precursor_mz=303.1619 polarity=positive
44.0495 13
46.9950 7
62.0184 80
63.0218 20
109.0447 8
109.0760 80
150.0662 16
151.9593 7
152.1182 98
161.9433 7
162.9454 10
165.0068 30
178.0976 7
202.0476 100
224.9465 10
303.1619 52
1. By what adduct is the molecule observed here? [M+H]+
2. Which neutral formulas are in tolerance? C8H21ClF2N8 (+0.2 ppm), C16H19FN4O (+1.1 ppm), C18H23ClN2 (-1.2 ppm), C8H23FN6O3S (+3.3 ppm), C15H24ClFN2O (-5.0 ppm); 11 CHNOPSFCl formulas within 5 ppm
3. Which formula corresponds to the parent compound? C16H19FN4O
4. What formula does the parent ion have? C16H20FN4O+
5. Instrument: Orbitrap ID-X
6. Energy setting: NCE 30
